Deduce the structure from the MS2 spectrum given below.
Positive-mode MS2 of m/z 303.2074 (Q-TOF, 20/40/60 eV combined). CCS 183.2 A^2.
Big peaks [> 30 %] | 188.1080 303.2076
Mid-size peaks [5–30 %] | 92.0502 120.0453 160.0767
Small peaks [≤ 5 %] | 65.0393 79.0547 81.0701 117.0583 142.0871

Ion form [M+H]+; neutral M computed as 303.2074 - 1.0073 = 302.2001.
10 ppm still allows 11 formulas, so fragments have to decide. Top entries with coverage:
C11H26N8S 0.0 ppm, 14%
C18H26N2O2 +2.3 ppm, 100%
C8H24F2N8O2 +3.6 ppm, 69%
C13H27ClN6 +5.1 ppm, 87%
C11H23FN8O +7.4 ppm, 73%
Second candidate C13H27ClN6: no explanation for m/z 142.0871. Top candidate C18H26N2O2: C7H12NO2+.
Consensus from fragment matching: C18H26N2O2 (+2.3 ppm error, RDBE 7).
Interpreting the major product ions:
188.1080 C12H14NO+, loss of C6H13NO
160.0767 C10H10NO+, loss of C8H17NO
120.0453 C7H6NO+, loss of C11H21NO
117.0583 C8H7N+, loss of C10H20NO2
92.0502 C6H6N+, loss of C12H21NO2
Cleaved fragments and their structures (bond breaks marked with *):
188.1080 *C(=O)c1ccc(NCC2CCC2)cc1
120.0453 *Nc1ccc(C(*)=O)cc1
92.0502 *Nc1ccc(*)cc1
In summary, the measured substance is O=C(c1ccc(NCC2CCC2)cc1)N1CCC(CO)CC1, of composition C18H26N2O2.
